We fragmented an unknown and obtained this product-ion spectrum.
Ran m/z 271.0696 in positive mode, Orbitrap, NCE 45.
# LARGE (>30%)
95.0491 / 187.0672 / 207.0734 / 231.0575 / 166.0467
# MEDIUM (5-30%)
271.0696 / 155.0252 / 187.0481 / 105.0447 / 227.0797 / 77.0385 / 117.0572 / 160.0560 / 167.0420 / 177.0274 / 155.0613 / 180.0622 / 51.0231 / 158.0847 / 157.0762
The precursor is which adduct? [M+H]+. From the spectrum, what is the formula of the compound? C12H9F3N2O2. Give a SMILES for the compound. Cc1nn(-c2ccccc2)c(C(F)(F)F)c1C(=O)O.
